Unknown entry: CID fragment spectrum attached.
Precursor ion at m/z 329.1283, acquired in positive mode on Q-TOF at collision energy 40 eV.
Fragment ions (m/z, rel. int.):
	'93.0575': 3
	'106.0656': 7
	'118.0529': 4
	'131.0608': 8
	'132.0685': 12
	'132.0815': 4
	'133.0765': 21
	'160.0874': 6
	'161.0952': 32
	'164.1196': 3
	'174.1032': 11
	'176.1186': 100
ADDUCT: [M+H]+
FORMULA: C16H17ClN6
SMILES: CN(C)c1ccc(C2CCCN2c2ncc(C#N)cc2Cl)nn1
